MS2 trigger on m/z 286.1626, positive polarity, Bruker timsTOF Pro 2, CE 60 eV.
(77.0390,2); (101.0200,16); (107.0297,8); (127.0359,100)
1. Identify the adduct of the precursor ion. [M+H]+
2. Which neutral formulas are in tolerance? C15H21F2NO2 (+4.5 ppm), C9H24ClN5O3 (-5.1 ppm), C12H25F2NO2S (-7.3 ppm), C10H22ClF2N5 (+7.5 ppm), C10H19F4N5 (-8.2 ppm); 15 CHNOPSFCl formulas within 10 ppm
3. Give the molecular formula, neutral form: C15H21F2NO2
4. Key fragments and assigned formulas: 127.0359 C7H5F2+; 107.0297 C7H4F+
5. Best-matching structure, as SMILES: CC(C)(C)CC(CO)NC(=O)Cc1ccc(F)c(F)c1
